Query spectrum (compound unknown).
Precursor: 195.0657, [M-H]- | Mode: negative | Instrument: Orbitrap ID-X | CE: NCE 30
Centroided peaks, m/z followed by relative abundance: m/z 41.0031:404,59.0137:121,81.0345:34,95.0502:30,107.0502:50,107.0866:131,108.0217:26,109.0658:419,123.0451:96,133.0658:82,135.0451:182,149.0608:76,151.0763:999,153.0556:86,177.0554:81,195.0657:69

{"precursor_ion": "C10H11O4-", "fragments": "151.0763 C9H11O2-; 109.0658 C7H9O-; 41.0031 C2HO-", "neutral_losses": "CO2 (carbon dioxide) to 151.0763", "formula": "C10H12O4", "smiles": "Cc1oc(=O)ccc1CCCC(=O)O"}
